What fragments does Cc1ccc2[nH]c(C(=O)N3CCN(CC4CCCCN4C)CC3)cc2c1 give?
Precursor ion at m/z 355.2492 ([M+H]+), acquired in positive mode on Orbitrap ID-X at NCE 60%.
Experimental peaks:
44.0493;29,55.0540;26,58.0649;466,70.0648;76,81.0695;27,84.0804;41,112.1117;1000
